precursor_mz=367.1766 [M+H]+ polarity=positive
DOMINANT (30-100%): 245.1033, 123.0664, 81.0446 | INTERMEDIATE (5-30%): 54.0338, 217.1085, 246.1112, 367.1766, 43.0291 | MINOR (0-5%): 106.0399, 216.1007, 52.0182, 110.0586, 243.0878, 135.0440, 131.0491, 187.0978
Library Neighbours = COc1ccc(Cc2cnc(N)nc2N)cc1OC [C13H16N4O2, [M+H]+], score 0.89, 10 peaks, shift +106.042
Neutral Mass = 366.1692
Candidate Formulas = C20H22N4O3 (+0.4 ppm), C16H27FO8 (+0.9 ppm), C20H30O2S2 (+1.6 ppm), C15H22F4N4O2 (+3.9 ppm); 33 CHNOPSFCl formulas within 5 ppm
Formula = C20H22N4O3
Class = Benzenoids > Phenol ethers > Anisoles
Smiles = COc1ccc(COc2ccc(Cc3cnc(N)nc3N)cc2OC)cc1
Instrument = Orbitrap ID-X, MSn scans merged into one pseudo-MS2
Collision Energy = stepped or merged NCE 20/40/45/60
